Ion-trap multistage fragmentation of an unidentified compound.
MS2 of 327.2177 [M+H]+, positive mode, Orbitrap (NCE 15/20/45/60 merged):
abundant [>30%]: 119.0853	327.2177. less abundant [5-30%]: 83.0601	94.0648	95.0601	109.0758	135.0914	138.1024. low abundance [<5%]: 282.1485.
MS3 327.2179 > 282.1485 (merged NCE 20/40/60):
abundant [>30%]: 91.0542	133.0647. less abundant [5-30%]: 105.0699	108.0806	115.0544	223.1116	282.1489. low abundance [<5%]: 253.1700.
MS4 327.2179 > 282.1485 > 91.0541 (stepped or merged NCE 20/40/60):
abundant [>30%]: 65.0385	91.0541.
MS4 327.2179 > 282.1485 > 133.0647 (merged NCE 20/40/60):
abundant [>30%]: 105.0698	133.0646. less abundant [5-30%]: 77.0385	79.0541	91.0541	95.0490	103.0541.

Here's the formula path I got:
C19H27N4O+ -(C3H9)-> C16H18N4O+ -(C9H11N4O)-> C7H7+
C19H27N4O+ -(C3H9)-> C16H18N4O+ -(C7H9N4)-> C9H9O+
Proposed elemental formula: C19H26N4O. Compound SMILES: CCc1cccc(CC(=O)NCC2CNCC2c2cncn2C)c1. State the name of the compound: rac-2-(3-ethylphenyl)-N-{[(3R,4R)-4-(1-methyl-1H-imidazol-5-yl)pyrrolidin-3-yl]methyl}acetamide.
